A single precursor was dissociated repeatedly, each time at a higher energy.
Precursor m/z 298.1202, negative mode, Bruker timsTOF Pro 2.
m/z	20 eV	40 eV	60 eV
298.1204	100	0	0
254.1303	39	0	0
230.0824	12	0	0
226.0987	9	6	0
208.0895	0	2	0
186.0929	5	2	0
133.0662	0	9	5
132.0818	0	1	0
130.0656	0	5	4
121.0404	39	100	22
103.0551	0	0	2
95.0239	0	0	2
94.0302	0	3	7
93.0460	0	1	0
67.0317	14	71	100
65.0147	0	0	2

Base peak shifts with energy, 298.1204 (C16H16N3O3-) first, then 67.0317 (C3H3N2-) at the top of the ramp.
adduct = [M-H]-
fragments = 254.1303 C15H16N3O-; 230.0824 C13H12NO3-; 121.0404 C6H5N2O-; 67.0317 C3H3N2-
formula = C16H17N3O3
smiles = c12c(cccc1C(=O)O)CN(C(=O)CCn1cccn1)CC2
